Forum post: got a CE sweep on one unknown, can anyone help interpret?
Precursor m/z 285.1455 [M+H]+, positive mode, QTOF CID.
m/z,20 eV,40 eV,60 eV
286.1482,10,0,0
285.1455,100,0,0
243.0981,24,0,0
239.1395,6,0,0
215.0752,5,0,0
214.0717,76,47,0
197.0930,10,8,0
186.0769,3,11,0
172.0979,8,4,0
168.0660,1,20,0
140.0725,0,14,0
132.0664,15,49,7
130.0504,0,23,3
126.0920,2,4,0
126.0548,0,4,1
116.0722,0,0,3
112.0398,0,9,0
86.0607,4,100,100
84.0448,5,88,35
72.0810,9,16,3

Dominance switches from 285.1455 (C13H21N2O5+) to 86.0607 (C4H8NO+) across the collision energy range.
- Peak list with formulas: 243.0981 C10H15N2O5+, 214.0717 C9H12NO5+, 197.0930 C9H13N2O3+, 186.0769 C8H12NO4+, 168.0660 C8H10NO3+, 140.0725 C7H10NO2+, 132.0664 C5H10NO3+, 130.0504 C5H8NO3+
- Empirical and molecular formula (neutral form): C13H20N2O5
- Connectivity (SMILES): CC(C)N1CC(C(=O)N2CCOCC2C(=O)O)CC1=O
